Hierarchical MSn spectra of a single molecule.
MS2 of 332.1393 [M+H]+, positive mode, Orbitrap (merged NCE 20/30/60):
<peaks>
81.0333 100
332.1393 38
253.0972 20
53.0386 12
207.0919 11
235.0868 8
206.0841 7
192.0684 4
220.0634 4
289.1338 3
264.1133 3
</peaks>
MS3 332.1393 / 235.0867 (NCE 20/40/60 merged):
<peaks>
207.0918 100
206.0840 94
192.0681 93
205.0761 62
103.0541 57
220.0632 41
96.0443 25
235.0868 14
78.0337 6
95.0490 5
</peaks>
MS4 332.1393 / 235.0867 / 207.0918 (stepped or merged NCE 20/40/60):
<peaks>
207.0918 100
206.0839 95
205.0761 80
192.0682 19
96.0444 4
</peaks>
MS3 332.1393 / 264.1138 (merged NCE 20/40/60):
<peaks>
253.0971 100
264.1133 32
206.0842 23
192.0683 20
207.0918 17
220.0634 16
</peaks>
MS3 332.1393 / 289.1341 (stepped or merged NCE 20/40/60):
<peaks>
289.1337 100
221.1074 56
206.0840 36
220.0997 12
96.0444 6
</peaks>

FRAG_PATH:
C20H18N3O2+, minus C5H7NO gives C15H11N2O+, minus CO gives C14H11N2+
C20H18N3O2+, minus C4H4O gives C16H14N3O+
C20H18N3O2+, minus CHNO gives C19H17N2O+
Q: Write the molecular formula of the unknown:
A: C20H17N3O2
Q: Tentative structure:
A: Cc1ccc(-c2c(C(=O)NCc3ccco3)nc3ccccn23)cc1
Q: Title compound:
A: N-[(FURAN-2-YL)METHYL]-3-(4-METHYLPHENYL)IMIDAZO[1,2-A]PYRIDINE-2-CARBOXAMIDE
